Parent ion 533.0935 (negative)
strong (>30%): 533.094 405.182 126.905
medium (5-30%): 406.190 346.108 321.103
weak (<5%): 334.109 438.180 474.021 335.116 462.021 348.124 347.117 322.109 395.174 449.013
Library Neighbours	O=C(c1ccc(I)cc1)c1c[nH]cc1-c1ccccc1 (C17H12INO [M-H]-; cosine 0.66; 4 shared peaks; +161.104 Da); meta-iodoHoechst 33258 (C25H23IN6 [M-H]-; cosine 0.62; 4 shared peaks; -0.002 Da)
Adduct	[M-H]-
Formula	C25H23IN6
Diagnostic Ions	126.905 = iodide
Groups	tertiary amine, aniline nitrogen, benzene ring, piperazine, imidazole
Smiles	Ic1ccccc1-c1nc2ccc(-c3nc4ccc(N5CCN(C)CC5)cc4[nH]3)cc2[nH]1
Name	ortho-iodoHoechst 33258
Instrument	Orbitrap ID-X
Collision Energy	merged NCE 20/60
